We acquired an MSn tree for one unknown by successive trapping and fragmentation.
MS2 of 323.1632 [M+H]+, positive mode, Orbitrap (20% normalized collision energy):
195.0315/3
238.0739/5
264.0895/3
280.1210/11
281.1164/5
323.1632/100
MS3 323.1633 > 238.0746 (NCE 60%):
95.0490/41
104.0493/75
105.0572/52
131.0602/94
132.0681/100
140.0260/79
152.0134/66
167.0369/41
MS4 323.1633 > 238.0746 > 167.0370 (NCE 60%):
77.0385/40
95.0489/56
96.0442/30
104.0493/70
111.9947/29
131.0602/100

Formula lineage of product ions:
C16H24ClN4O+ -(C5H11N)-> C11H13ClN3O+ -(C3H5NO)-> C8H8ClN2+
1. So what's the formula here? C16H23ClN4O
2. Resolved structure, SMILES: c1c(NC2CC2)ncc(Cl)c1C(=O)N1CCN(C(C)C)CC1
